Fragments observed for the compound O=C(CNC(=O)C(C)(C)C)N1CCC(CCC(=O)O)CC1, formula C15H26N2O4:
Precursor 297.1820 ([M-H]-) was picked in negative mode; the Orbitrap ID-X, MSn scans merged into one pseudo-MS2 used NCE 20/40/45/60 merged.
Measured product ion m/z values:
<peaks>
(41.9984,176)
(119.0503,63)
(140.0717,300)
(156.1031,999)
(157.0983,329)
(297.1831,158)
</peaks>
